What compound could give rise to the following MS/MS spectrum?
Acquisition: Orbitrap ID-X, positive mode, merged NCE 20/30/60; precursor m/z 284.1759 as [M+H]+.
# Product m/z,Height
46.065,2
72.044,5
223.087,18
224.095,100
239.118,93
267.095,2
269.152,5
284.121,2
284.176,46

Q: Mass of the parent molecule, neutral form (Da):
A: 283.1685
Q: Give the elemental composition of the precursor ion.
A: C17H22N3O+
Q: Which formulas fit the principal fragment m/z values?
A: 269.152 C16H19N3O+; 239.118 C15H15N2O+; 224.095 C14H12N2O+; 223.087 C14H11N2O+; 72.044 C3H6NO+
Q: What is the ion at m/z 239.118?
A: C15H15N2O+
Q: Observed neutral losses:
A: CH3 (a methyl radical) to 269.152; C2H7N (dimethylamine or ethylamine) to 239.118
Q: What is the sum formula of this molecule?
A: C17H21N3O
Q: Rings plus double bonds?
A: 9
Q: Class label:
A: Benzenoids > Benzene and substituted derivatives > Biphenyls and derivatives
Q: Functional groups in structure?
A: aniline nitrogen, urea, benzene ring
Q: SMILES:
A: CN(C)C(=O)Nc1cccc(-c2ccc(N(C)C)cc2)c1
Q: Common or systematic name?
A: Atglistatin
